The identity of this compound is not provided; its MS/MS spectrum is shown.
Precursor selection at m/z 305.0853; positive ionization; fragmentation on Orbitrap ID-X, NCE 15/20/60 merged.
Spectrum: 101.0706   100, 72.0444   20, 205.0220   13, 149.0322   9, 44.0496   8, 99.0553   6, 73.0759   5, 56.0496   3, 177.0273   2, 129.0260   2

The [M+H]+ assignment implies a neutral mass of 305.0853 - 1.0073 = 304.0780 Da.
Accurate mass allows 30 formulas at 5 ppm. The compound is C11H11F3N4O3 (-1.0 ppm, 7 rings plus double bonds).
Fragment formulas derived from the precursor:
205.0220 C7H4F3N2O2+, loss of C4H8N2O
149.0322 C5H4F3N2+, loss of C6H8N2O3
101.0706 C4H9N2O+, loss of C7H3F3N2O2
99.0553 C4H7N2O+, loss of C7H5F3N2O2
73.0759 C3H9N2+, loss of C8H3F3N2O3
72.0444 C3H6NO+, loss of C8H6F3N3O2
44.0496 C2H6N+, loss of C9H6F3N3O3
Substructure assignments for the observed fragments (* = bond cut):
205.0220 *C(=O)Nc1cc(C(F)(F)F)c[nH]c1=O
101.0706 *N1CCNC(=O)C1
99.0553 *N1CCNC(=O)C1
The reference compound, O=C1CN(C(=O)Nc2cc(C(F)(F)F)c[nH]c2=O)CCN1, has the formula C11H11F3N4O3.
Some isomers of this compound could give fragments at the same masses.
